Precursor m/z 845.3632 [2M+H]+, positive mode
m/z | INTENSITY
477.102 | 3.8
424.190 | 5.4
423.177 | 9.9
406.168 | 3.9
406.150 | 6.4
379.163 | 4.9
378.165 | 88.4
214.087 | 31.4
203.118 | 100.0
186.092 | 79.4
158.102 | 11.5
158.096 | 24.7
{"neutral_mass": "422.1776", "formula": "C23H26N4O2S", "fragments": "378.165 C22H24N3OS+; 203.118 C12H15N2O+; 186.092 C12H12NO+; 158.096 C11H12N+", "smiles": "CC1CC(C(N)=O)c2ccccc2N1CC(=O)Nc1sc2c(c1C#N)CCCCC2", "instrument": "Bruker timsTOF Pro 2", "collision_energy": "60 eV"}
